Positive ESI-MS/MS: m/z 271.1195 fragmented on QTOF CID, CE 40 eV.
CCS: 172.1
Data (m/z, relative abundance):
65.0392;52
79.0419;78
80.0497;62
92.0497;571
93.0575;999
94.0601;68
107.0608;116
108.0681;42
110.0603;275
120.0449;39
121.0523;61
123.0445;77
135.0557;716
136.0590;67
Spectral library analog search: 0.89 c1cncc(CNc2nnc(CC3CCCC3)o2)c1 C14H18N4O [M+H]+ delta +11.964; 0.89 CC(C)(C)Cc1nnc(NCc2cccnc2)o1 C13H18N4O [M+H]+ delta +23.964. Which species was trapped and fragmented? [M+H]+. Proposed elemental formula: C14H14N4O2. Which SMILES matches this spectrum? Cc1cc(-c2nnc(NCc3cccnc3)o2)c(C)o1.
